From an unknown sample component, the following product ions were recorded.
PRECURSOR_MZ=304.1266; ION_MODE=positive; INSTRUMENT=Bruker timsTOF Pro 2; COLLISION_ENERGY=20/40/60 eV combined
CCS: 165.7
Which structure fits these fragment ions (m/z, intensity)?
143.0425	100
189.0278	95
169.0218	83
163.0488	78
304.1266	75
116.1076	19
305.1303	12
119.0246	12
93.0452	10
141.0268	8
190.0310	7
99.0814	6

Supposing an [M+H]+ ion, M works out to 304.1266 - 1.0073 = 303.1193 Da.
Taking C13H16F3N3O2 from the 33 candidates at 10 ppm (-0.5 ppm error, RDBE 6).
Reading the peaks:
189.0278 C7H4F3N2O+, loss of C6H13NO
163.0488 C6H6F3N2+, loss of C7H11NO2
116.1076 C6H14NO+, loss of C7H3F3N2O
99.0814 C6H11O+, loss of C7H6F3N3O
93.0452 C5H5N2+, loss of C8H12F3NO2
In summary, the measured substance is CC1(CNC(=O)Nc2ccc(C(F)(F)F)nc2)CCOC1, of composition C13H16F3N3O2.
